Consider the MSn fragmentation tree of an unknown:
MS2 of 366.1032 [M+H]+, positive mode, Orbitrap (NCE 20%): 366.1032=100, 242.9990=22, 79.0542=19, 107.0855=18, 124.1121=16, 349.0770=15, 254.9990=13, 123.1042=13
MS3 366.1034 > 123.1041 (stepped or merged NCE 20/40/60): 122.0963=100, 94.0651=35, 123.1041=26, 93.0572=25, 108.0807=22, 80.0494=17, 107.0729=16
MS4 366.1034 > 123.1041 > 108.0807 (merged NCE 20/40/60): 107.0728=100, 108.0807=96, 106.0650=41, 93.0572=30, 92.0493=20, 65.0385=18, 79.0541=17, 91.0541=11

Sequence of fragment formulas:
C17H21ClN3O2S+ -(C9H8ClN2O2S)-> C8H13N+ -(CH3)-> C7H10N+
What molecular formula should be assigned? C17H20ClN3O2S. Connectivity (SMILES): NCC1CN(S(=O)(=O)c2cccc3c(Cl)ccnc23)C2(CCC2)C1.
